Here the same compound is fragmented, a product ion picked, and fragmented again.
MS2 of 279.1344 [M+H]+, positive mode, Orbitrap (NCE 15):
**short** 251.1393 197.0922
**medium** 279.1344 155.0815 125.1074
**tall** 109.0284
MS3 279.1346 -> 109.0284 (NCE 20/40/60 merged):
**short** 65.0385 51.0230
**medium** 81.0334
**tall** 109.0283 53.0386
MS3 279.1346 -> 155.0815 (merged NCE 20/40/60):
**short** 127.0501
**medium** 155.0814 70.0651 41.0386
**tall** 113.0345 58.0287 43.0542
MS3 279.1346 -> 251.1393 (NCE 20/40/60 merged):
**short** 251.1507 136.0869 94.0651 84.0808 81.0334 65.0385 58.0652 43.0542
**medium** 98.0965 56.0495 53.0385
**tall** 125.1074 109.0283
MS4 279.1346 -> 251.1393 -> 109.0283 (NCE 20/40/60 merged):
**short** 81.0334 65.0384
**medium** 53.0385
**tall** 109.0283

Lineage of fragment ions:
C14H19N2O4+ -(C8H14N2O2)-> C6H5O2+
C14H19N2O4+ -(C7H8O2)-> C7H11N2O2+
C14H19N2O4+ -(CO)-> C13H19N2O3+ -(C7H14N2O)-> C6H5O2+
Q: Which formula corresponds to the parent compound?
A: C14H18N2O4
Q: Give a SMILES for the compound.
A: CCCN(C(=O)c1occc1C)C1CC(=O)N(C)C1=O
